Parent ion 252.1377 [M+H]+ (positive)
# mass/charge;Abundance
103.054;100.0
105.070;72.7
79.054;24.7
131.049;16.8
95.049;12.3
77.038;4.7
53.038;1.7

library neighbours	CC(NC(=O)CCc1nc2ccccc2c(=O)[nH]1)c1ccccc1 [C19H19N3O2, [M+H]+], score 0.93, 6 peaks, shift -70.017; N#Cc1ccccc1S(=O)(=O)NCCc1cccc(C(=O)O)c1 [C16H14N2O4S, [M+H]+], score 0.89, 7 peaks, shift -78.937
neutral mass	251.1310
formula	C17H17NO
fragments	131.049 C9H7O+; 105.070 C8H9+; 103.054 C8H7+; 79.054 C6H7+; 77.038 C6H5+
diagnostic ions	77.038 = phenyl
rdbe	10
smiles	O=C(C=Cc1ccccc1)NCCc1ccccc1
name	N-Phenethylcinnamamide
main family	Asteraceae
instrument	Orbitrap ID-X
collision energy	NCE 60
